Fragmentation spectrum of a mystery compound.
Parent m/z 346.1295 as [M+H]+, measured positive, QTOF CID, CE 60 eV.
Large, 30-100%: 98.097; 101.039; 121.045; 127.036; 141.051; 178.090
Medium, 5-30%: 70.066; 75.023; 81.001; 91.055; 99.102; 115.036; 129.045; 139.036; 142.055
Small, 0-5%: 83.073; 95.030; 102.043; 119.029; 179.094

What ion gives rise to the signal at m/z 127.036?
C7H5F2+
What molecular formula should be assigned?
C16H21F2NO3S
What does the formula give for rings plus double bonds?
6
Moieties:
amide; benzene ring; aryl fluoride
Enter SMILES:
C1(S(C)(=O)=O)CCCC1N(C)C(=O)CCc1cccc(F)c1F
